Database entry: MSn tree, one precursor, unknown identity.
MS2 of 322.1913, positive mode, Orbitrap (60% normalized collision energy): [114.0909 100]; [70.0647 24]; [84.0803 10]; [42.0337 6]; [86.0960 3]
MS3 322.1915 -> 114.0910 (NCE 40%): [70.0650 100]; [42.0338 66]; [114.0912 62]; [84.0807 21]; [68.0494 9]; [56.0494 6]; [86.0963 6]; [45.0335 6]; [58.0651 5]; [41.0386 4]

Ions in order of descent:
C20H24N3O+ -(C14H12N2)-> C6H12NO+
So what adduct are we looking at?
[M+H]+
Elemental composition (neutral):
C20H23N3O
What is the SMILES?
c1ccc(Cc2nc3ccccc3n2CCN2CCOCC2)cc1
Q: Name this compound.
4-[2-(2-benzylbenzimidazol-1-yl)ethyl]morpholine
